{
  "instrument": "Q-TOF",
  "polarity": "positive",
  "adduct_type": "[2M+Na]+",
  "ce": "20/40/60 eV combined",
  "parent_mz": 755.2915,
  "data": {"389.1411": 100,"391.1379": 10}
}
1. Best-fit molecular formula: C20H22N4OS
2. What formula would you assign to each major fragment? 389.1411 C20H22N4NaOS+
